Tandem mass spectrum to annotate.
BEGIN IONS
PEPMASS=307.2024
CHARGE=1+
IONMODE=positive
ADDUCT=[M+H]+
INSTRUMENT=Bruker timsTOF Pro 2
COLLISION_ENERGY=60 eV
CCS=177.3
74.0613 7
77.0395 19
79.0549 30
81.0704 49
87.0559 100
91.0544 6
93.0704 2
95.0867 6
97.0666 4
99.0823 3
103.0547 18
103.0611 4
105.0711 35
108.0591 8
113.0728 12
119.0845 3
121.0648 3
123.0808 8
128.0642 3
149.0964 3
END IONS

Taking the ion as [M+H]+, the neutral mass is 307.2024 - 1.0073 = 306.1951 Da.
Note: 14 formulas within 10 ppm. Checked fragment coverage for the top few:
C17H26N2O3 +2.6 ppm, 95%
C10H23FN8O2 +7.6 ppm, 91%
C12H24F2N6O -9.3 ppm, 88%
Given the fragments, C17H26N2O3 is the most plausible formula (+2.6 ppm; RDBE 6).
Fragments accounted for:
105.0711 C8H9+, loss of C9H18N2O3
87.0559 C3H7N2O+, loss of C14H20O2
81.0704 C6H9+, loss of C11H18N2O3
79.0549 C6H7+, loss of C11H20N2O3
77.0395 C6H5+, loss of C11H22N2O3; phenyl
Substructure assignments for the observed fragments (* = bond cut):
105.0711 *c1c(C)cccc1C
87.0559 *CCNC(=O)N*
Formula C17H26N2O3 - structure Cc1cccc(C)c1OCCNC(=O)NC1CCOC(C)C1.
